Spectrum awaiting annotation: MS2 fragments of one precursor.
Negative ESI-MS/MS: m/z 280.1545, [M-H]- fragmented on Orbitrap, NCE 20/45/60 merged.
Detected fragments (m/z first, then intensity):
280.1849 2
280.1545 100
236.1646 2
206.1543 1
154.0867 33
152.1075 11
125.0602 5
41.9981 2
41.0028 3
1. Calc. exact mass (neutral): 281.1627
2. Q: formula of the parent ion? C15H22NO4-
3. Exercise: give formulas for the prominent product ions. 154.0867 C8H12NO2-; 152.1075 C9H14NO-; 125.0602 C7H9O2-; 41.0028 C2HO-
4. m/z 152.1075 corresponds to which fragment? C9H14NO-
5. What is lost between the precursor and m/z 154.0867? C7H10O2
6. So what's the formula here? C15H23NO4
7. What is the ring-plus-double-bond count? 5
8. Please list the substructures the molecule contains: carboxylic acid; amide; piperidine
9. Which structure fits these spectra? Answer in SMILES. O=C(O)C1CC12CCN(C(=O)CCC1CCCO1)CC2
